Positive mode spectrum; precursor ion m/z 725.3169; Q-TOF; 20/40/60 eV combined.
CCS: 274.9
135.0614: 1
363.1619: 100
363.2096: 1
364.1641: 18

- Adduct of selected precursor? [2M+H]+
- Composition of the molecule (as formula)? C21H19FN4O
